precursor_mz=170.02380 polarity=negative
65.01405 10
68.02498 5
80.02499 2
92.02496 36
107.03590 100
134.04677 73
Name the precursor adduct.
[M+Cl]-
Neutral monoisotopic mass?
135.0545
Determine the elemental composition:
C5H5N5
Q: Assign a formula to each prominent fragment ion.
134.04677 C5H4N5-
Anything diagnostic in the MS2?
134.04677 = deprotonated adenine
So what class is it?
Organoheterocyclic compounds > Imidazopyrimidines > Purines and purine derivatives
Structure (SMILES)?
Nc1ncnc2nc[nH]c12
Give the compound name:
adenine
Instrument:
Orbitrap ID-X
Collision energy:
60% (normalized)
